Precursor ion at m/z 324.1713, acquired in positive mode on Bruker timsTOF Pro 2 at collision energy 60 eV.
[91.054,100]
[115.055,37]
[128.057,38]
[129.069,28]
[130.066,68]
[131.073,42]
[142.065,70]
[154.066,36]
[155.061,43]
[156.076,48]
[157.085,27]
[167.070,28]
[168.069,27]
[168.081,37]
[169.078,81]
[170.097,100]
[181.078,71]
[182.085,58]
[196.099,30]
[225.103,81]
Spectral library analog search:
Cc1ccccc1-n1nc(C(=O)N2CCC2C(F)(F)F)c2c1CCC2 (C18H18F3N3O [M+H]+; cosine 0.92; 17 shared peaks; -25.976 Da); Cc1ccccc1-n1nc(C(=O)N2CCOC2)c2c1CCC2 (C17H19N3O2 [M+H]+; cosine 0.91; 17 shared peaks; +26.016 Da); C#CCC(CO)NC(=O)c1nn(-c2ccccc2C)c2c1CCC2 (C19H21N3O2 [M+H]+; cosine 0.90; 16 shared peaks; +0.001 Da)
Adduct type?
[M+H]+
So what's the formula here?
C19H21N3O2
Key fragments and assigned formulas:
225.103 C14H13N2O+, 182.085 C12H10N2+, 181.078 C12H9N2+, 169.078 C11H9N2+, 168.081 C12H10N+, 155.061 C10H7N2+, 154.066 C11H8N+, 91.054 C7H7+
Notes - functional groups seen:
amide; benzene ring; morpholine; pyrazole
Best-matching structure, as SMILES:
Cc1ccccc1-n1nc(C(=O)N2C3COCC2C3)c2c1CCC2
